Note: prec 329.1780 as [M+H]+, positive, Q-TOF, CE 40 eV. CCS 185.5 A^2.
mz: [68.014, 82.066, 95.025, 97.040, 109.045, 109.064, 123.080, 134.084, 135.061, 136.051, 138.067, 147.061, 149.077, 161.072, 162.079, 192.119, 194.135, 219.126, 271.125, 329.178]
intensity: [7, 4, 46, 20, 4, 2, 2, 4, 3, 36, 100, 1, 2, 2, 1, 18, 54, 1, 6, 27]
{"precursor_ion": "C18H22FN4O+", "fragments": "194.135 C12H17FN+, 138.067 C6H8N3O+, 136.051 C6H6N3O+", "diagnostic_ions": "109.045 = fluorobenzyl", "formula": "C18H21FN4O", "rdbe": "10", "groups": "amide, aniline nitrogen, benzene ring, piperidine, pyrimidine, aryl fluoride", "name": "5-{4-[(3-fluorophenyl)methyl]piperidine-1-carbonyl}-2-methylpyrimidin-4-amine", "smiles": "Cc1ncc(C(=O)N2CCC(Cc3cccc(F)c3)CC2)c(N)n1"}
